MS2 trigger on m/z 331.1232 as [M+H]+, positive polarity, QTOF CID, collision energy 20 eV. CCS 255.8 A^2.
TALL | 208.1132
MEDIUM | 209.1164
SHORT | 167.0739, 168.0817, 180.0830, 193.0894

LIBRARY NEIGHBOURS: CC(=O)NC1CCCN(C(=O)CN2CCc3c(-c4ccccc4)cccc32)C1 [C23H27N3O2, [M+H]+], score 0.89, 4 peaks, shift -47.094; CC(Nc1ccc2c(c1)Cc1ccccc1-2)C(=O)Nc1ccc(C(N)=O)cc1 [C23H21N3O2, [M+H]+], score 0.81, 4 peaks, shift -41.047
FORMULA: C16H18N4O2S
SMILES: CC(C)(NS(C)(=O)=O)c1cn(-c2cccc3ccccc23)nn1
